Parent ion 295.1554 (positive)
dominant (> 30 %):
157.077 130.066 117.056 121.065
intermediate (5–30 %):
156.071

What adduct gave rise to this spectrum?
[M+H-H2O]+
Enter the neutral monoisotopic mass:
312.1586
Proposed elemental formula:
C17H20N4O2
Which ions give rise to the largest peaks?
157.077 C10H9N2+; 130.066 C9H8N+; 117.056 C8H7N+
Structure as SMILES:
O=C1CCCCC(C(=O)NCc2ccccc2-n2cccn2)N1
Which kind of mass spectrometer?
Bruker timsTOF Pro 2
Which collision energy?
40 eV
CCS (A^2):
161.9
